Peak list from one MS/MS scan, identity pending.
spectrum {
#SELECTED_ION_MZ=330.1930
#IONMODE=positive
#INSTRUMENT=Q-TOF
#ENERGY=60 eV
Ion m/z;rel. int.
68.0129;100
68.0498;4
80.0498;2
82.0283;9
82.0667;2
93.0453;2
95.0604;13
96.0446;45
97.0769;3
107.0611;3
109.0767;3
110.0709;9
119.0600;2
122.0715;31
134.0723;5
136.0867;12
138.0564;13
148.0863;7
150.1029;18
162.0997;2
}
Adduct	[M+H]+
Neutral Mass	329.1852
Precursor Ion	C17H24N5O2+
Fragments	150.1029 C8H12N3+; 138.0564 C7H8NO2+; 122.0715 C6H8N3+; 96.0446 C5H6NO+; 68.0129 C3H2NO+
Formula	C17H23N5O2
Rdbe	9
Groups	amide, aniline nitrogen
Smiles	CCc1noc(C)c1C(=O)N1CCCN(c2ccc(C)nn2)CC1
